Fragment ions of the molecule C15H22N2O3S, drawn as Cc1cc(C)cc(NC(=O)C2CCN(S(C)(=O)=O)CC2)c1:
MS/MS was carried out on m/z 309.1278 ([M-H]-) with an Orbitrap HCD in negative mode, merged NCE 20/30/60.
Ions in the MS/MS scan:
63.962(6)(O2S-) 76.970(3)(CHO2S-) 78.973(11)(HNO2S-) 78.985(10)(CH3O2S-) 93.996(99)(CH4NO2S-) 120.081(45)(C8H10N-) 188.038(8)(C7H10NO3S-) 214.123(4)(C14H16NO-) 231.150(42)(C14H19N2O-) 309.128(100)(C15H21N2O3S-)
